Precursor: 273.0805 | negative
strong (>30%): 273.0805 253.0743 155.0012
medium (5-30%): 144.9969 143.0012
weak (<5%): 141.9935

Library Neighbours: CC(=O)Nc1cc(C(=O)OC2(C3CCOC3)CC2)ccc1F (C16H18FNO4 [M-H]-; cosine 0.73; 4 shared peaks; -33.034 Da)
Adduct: [M-H]-
Neutral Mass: 274.0884
Formula: C12H16ClFN2O2
Fragments: 253.0743 C12H14ClN2O2-; 144.9969 C5H3ClFN2-
Smiles: OC1(CCNc2c(F)cncc2Cl)CCOCC1
Instrument: Orbitrap ID-X
Collision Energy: NCE 20%
